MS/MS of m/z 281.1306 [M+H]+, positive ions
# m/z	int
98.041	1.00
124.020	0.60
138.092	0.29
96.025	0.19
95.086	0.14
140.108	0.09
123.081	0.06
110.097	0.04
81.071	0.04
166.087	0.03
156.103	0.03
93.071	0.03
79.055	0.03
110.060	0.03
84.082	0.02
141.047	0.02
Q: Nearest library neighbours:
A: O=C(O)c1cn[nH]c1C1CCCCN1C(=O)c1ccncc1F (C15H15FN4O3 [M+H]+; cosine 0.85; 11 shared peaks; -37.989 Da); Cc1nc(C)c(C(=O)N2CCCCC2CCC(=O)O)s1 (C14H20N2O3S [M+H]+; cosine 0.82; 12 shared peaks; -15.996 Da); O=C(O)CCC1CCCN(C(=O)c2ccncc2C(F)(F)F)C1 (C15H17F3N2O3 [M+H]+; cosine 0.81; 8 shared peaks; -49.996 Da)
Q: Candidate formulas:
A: C14H17FN2O3 (+3.6 ppm), C12H14F2N6 (-5.3 ppm), C7H20N8S2 (-6.8 ppm), C17H16N2O2 (+7.7 ppm); 25 CHNOPSFCl formulas within 10 ppm
Q: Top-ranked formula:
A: C14H17FN2O3
Q: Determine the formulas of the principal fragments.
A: 138.092 C8H12NO+, 124.020 C6H3FNO+, 98.041 C5H5FN+
Q: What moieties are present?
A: carboxylic acid; amide; pyridine; piperidine; aryl fluoride
Q: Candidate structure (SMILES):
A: O=C(O)CCC1CCCCN1C(=O)c1ccncc1F
Q: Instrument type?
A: Bruker timsTOF Pro 2
Q: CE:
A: 40 eV
